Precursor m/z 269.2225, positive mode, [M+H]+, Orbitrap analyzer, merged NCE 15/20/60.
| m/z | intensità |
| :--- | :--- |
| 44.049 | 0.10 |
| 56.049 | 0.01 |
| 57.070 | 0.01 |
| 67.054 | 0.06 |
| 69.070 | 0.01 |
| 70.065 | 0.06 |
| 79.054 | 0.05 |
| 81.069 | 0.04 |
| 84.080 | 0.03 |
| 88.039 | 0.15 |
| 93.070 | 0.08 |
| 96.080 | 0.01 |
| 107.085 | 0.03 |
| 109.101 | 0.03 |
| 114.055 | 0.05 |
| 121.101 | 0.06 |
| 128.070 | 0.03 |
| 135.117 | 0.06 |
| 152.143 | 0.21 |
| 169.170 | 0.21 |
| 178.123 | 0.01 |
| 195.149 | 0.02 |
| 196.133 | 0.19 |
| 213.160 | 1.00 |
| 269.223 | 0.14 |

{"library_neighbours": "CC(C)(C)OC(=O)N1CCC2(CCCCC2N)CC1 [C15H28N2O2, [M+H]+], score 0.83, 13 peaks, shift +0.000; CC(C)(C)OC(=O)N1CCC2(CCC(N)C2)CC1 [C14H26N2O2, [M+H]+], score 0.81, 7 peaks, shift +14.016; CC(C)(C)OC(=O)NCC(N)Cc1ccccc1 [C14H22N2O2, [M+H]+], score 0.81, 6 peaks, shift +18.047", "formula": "C15H28N2O2", "precursor_ion": "C15H29N2O2+", "smiles": "C1CCC(N)CC12CCCN(C(=O)OC(C)(C)C)C2"}
